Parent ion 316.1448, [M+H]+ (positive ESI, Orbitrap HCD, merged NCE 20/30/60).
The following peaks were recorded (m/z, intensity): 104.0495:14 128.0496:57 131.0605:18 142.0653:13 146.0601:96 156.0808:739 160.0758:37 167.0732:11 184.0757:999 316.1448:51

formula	C20H17N3O
smiles	O=C(CCc1ccc2ccccc2n1)Nc1cccc2cc[nH]c12
